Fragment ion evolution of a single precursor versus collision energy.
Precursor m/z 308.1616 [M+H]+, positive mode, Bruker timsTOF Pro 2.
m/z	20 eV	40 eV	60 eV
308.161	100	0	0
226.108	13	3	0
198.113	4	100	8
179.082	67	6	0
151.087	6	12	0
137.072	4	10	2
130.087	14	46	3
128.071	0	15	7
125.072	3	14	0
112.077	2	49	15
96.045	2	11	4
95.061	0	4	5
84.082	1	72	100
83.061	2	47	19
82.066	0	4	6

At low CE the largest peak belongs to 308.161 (C15H22N3O4+); by high CE, 84.082 (C5H10N+) is largest.
Provide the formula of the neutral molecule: C15H21N3O4. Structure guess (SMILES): CC1(C(=O)O)CCN(C(=O)CCCc2nc(C3CC3)no2)C1. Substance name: 1-[4-(3-cyclopropyl-1,2,4-oxadiazol-5-yl)butanoyl]-3-methylpyrrolidine-3-carboxylic acid.
